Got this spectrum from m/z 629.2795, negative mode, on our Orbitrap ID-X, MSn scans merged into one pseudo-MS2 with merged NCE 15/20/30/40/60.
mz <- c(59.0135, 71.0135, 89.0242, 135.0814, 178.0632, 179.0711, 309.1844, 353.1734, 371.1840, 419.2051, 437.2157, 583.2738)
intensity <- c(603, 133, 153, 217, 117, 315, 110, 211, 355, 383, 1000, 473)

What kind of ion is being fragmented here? [M+HCOO]-
Theoretical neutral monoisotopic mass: 584.2833
Which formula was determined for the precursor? C30H45O14-
Label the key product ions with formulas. 583.2738 C29H43O12-, 437.2157 C23H33O8-, 419.2051 C23H31O7-, 371.1840 C22H27O5-, 353.1734 C22H25O4-, 179.0711 C10H11O3-, 135.0814 C9H11O-, 59.0135 C2H3O2-
Interpret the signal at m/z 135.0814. C9H11O-
Which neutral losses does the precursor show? CH2O2 (formic acid from the adduct) to 583.2738
Can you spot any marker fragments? 59.0135 = acetate or sugar cross-ring ion
What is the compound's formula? C29H44O12
rdbe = 8
Chemical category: Steroid lactones
Biosynthetic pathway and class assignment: Terpenoids > Steroids > Cardenolides
Anyone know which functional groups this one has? lactone; alcohol; glycoside; steroid-type tetracycle
Translate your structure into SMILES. CC1OC(OC2CC(O)C3(CO)C4C(O)CC5(C)C(C6=CC(=O)OC6)CCC5(O)C4CCC3(O)C2)C(O)C(O)C1O
Putative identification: ouabain
What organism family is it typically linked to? Apocynaceae
